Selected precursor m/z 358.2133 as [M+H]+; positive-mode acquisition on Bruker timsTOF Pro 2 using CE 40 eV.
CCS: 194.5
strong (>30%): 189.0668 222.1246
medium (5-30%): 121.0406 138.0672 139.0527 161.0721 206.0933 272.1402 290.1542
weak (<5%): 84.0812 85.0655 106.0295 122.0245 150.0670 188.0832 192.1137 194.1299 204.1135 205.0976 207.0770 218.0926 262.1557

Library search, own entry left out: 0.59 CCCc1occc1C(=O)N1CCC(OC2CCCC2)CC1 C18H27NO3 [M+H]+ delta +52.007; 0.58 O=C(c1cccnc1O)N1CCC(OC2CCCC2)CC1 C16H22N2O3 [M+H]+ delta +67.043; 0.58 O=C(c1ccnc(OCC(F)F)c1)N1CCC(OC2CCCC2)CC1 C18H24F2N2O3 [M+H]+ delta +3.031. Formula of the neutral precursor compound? C20H27N3O3. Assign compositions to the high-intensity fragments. 272.1402 C15H18N3O2+, 222.1246 C11H16N3O2+, 206.0933 C10H12N3O2+, 189.0668 C10H9N2O2+, 161.0721 C9H9N2O+, 121.0406 C6H5N2O+, 85.0655 C5H9O+. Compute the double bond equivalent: 9. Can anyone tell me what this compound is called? N-cyclopentyl-2-cyclopropaneamido-N-[(oxolan-2-yl)methyl]pyridine-4-carboxamide. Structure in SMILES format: O=C(Nc1cc(C(=O)N(CC2CCCO2)C2CCCC2)ccn1)C1CC1.
